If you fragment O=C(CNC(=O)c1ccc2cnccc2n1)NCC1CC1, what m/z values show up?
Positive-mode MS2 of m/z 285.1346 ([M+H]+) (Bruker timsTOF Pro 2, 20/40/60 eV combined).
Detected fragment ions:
# large [> 30 %]
130.053 [C8H6N2+] / 131.061 [C8H7N2+] / 186.066 [C10H8N3O+] / 285.135 [C15H17N4O2+]
# medium [5–30 %]
104.047 / 129.045 [C8H5N2+] / 159.055 [C9H7N2O+] / 214.061 [C11H8N3O2+]
Ion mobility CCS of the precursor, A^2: 182.0
